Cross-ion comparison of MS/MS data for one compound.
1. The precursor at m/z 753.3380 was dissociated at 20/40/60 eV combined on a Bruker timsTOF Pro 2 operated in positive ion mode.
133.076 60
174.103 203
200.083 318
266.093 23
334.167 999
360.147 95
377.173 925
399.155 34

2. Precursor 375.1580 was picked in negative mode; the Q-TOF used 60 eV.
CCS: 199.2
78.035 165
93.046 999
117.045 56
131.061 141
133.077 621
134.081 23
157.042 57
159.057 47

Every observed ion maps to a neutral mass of 376.1654 from 753.3380 as [2M+H]+; 376.1653 from 375.1580 as [M-H]-.
formula	C20H20N6O2
fragments	from the [2M+H]+ precursor, 377.173 C20H21N6O2+, 360.147 C20H18N5O2+, 334.167 C19H20N5O+, 200.083 C11H10N3O+, 174.103 C10H12N3+
smiles	CCc1c(C(=O)Nc2ccc3c(c2)N(C(N)=O)CC3)cnn1-c1ccccn1
